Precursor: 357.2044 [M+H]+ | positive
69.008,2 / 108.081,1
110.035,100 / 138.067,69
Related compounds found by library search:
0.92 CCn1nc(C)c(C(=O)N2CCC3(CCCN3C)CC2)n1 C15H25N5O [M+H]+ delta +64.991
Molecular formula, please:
C18H24N6O2
Functional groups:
amide; pyrrolidine
Deduced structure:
CCn1nc(C)c(C(=O)N2CC3CCCC3(c3nnc(C4CC4)o3)C2)n1
Instrument:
Bruker timsTOF Pro 2
CE:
60 eV
Collision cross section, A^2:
188.5
